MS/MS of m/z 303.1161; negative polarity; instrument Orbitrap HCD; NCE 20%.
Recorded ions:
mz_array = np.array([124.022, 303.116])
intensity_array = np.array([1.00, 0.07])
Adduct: [M-H]-
Neutral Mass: 304.1245
Candidate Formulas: C10H23Cl2FN4O (+0.3 ppm), C9H23ClFN4O2P (+0.8 ppm), C15H22ClFO3 (-2.5 ppm), C16H20N2O2S (-3.9 ppm), C14H19F3N2S (+4.2 ppm); 22 CHNOPSFCl formulas within 5 ppm
Formula: C16H20N2O2S
Rdbe: 8
Groups: amide, lactam, thioether, benzene ring
Smiles: O=C(CC1Sc2ccccc2NC1=O)NC1CCCCC1
